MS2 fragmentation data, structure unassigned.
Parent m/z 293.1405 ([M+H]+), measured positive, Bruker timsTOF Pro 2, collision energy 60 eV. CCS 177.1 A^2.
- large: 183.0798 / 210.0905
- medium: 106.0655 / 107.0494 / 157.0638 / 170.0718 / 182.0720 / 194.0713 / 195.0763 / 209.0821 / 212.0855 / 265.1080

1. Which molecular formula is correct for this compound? C17H16N4O
2. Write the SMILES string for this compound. O=C(Nc1ccc(-c2cn3cccnc3n2)cc1)C1CCC1
